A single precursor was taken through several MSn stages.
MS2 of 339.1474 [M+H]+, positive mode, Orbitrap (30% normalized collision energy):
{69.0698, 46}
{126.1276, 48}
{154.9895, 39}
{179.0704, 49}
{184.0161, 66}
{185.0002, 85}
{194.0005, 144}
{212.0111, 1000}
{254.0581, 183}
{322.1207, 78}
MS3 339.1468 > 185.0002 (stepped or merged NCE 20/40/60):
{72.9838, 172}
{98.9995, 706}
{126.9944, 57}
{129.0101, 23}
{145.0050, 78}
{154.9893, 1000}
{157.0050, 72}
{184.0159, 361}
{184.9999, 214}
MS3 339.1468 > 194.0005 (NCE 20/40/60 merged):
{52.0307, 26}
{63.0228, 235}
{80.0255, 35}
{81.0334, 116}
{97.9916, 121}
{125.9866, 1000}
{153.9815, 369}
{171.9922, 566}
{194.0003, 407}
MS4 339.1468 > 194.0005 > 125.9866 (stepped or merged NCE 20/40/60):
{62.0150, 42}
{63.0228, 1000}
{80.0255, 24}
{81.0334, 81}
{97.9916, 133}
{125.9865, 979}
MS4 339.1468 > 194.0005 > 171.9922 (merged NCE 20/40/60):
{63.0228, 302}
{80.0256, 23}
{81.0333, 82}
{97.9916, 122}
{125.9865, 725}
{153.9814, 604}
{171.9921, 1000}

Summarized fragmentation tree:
C17H24ClN2O3+ -(C8H19NO)-> C9H5ClNO2+ -(C3H2NO)-> C6H3ClO+
Which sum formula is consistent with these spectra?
C17H23ClN2O3
Output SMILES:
CC(C)N(C(=O)COc1ccc(Cl)cc1C(N)=O)C1CCCC1
